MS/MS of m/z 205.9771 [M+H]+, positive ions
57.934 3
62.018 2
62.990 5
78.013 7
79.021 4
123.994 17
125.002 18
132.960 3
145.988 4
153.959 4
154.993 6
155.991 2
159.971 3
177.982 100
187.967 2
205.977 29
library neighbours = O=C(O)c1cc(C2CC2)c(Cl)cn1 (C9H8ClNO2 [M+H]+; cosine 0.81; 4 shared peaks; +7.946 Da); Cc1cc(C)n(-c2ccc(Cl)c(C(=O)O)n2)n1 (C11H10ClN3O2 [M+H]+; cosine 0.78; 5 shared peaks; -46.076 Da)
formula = C7H5Cl2NO2
fragments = 177.982 C6H6Cl2NO+; 125.002 C6H4ClN+; 123.994 C6H3ClN+
neutral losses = CO (carbon monoxide) to 177.982
smiles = O=C(O)Cc1ncc(Cl)cc1Cl
instrument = Orbitrap ID-X
collision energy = NCE 20/30/60 merged
